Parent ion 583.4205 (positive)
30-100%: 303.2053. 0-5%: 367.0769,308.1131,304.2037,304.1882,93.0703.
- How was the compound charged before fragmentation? [2M+Na]+
- Neutral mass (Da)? 280.2151
- MolecularFormula: C16H28N2O2
- Degree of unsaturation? 4
- Identify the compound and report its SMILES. CCOC1CC2(CCN(C(=O)N3CCCCC3C)C2)C1
- Instrument: Bruker timsTOF Pro 2
- Energy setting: 60 eV
- CCS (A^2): 240.9
